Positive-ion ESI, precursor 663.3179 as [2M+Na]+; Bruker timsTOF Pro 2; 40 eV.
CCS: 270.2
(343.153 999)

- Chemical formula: C19H20N4O
- Main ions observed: 343.153 C19H20N4NaO+
